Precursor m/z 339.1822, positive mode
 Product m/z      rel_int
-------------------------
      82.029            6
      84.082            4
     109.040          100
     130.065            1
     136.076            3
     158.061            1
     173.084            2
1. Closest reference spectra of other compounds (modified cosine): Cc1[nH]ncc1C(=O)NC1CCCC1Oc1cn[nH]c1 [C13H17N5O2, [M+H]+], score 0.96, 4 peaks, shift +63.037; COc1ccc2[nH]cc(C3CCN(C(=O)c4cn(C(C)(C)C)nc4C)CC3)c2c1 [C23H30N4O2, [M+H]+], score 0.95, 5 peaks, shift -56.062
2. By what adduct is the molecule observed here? [M+H]+
3. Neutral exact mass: 338.1743
4. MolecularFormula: C19H22N4O2
5. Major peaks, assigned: 109.040 C5H5N2O+, 84.082 C5H10N+, 82.029 C4H4NO+
6. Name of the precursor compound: 5-methoxy-3-[1-(5-methyl-1H-pyrazole-4-carbonyl)piperidin-4-yl]-1H-indole
7. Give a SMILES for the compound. COc1ccc2[nH]cc(C3CCN(C(=O)c4cn[nH]c4C)CC3)c2c1
8. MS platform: Bruker timsTOF Pro 2
9. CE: 60 eV
10. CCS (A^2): 188.7
